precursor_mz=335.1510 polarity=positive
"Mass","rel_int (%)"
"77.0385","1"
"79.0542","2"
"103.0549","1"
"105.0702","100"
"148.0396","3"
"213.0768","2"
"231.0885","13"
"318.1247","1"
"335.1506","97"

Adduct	[M+H]+
Candidate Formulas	C19H18N4O2 (+2.2 ppm), C15H23FO7 (+2.8 ppm), C11H22F4N4OS (-4.0 ppm), C17H28Cl2O2 (-8.7 ppm); 57 CHNOPSFCl formulas within 10 ppm
Formula	C19H18N4O2
Smiles	c1ccccc1CCn1nccc1NC(=O)c1ccc(C(N)=O)cc1
Name	N1-[1-(2-phenylethyl)-1H-pyrazol-5-yl]benzene-1,4-dicarboxamide
Instrument	Bruker timsTOF Pro 2
Collision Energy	20 eV
Ccs	183.9
